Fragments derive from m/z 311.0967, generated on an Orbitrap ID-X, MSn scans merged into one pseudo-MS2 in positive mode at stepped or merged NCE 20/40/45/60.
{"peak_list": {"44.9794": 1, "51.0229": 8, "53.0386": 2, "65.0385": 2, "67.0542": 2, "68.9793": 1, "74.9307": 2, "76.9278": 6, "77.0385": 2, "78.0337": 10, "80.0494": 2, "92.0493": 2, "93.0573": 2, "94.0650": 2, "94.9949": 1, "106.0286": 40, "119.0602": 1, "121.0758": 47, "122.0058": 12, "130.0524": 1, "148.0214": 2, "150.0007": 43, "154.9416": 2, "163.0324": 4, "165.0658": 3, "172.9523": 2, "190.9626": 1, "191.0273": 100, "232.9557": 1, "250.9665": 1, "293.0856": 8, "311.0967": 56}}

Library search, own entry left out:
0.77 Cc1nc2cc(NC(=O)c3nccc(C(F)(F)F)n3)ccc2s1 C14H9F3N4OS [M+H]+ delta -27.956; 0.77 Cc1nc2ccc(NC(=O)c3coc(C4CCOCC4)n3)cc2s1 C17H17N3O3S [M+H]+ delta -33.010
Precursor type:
[M+H]+
Top-ranked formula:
C16H14N4OS
Assign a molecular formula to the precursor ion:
C16H15N4OS+
Top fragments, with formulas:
293.0856 C16H13N4S+, 191.0273 C9H7N2OS+, 163.0324 C8H7N2S+, 121.0758 C7H9N2+
In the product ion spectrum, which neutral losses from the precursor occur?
H2O (water) to 293.0856
SMILES:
c1(NC(=O)c2cc3c(nn2)CCC3)ccc2sc(C)nc2c1
